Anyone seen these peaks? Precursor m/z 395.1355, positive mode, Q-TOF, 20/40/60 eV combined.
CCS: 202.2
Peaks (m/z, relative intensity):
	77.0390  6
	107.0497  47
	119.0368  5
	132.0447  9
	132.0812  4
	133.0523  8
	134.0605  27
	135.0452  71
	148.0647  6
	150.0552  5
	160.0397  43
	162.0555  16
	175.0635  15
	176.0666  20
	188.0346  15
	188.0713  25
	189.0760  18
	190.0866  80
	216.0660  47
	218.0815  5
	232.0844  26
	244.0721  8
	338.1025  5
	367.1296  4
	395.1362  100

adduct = [M+H]+
formula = C20H18N4O5
smiles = Cc1c(C(=O)NCc2ccc(C(=O)O)cc2)nnn1-c1ccc2c(c1)OCCO2
